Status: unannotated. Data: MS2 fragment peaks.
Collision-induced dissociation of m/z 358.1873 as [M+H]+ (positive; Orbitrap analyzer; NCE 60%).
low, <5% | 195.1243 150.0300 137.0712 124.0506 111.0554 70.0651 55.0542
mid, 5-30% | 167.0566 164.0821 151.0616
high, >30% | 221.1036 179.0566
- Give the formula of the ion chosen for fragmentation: C18H24N5O3+
- Best-fit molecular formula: C18H23N5O3
- Any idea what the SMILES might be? COc1ccc(NC(=O)Nc2cnc(OC)nc2N2CCCC2)c(C)c1
